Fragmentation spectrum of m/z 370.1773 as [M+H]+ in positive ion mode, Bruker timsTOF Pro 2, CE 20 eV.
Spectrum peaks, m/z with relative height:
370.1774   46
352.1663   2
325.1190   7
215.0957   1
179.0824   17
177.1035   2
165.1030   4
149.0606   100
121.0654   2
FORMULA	C20H23N3O4
NAME	5-[2-(3-ethoxybenzoyl)-2-azabicyclo[2.1.1]hexan-5-yl]-N,N-dimethyl-1,3-oxazole-4-carboxamide
SMILES	CCOc1cccc(C(=O)N2CC3CC2C3c2ocnc2C(=O)N(C)C)c1
